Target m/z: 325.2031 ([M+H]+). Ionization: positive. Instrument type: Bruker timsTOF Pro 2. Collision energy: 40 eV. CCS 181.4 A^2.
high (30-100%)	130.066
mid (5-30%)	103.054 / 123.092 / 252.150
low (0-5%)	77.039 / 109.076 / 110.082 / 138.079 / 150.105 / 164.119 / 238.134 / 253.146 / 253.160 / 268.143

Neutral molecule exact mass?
324.1950
Write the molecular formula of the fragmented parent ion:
C19H25N4O+
Product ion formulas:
252.150 C16H18N3+, 130.066 C9H8N+, 103.054 C8H7+
Which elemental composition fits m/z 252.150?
C16H18N3+
Assign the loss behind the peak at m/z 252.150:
C3H7NO
Indicative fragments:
77.039 = phenyl
Provide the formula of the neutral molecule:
C19H24N4O
In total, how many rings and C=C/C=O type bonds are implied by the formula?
10
Please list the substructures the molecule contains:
tertiary amine; nitrile; benzene ring; morpholine; pyrazole
Canonical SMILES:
Cc1cc(Cn2nc(C)c(C3COCCN3C)c2C)ccc1C#N
